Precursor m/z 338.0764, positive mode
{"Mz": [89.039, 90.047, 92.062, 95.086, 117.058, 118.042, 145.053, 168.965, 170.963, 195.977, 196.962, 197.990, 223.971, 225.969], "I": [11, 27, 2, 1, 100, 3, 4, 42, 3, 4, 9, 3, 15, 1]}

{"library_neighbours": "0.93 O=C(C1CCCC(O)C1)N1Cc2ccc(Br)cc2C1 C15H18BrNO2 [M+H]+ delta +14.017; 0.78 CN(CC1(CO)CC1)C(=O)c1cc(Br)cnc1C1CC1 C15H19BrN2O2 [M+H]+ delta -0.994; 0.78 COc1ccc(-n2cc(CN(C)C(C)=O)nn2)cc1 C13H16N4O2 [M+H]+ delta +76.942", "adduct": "[M+H]+", "formula": "C16H20BrNO2", "smiles": "CC1(C)C(O)CC1CC(=O)N1Cc2ccc(Br)cc2C1", "name": "1-(5-bromo-2,3-dihydro-1H-isoindol-2-yl)-2-(3-hydroxy-2,2-dimethylcyclobutyl)ethan-1-one", "instrument": "Bruker timsTOF Pro 2", "collision_energy": "60 eV"}
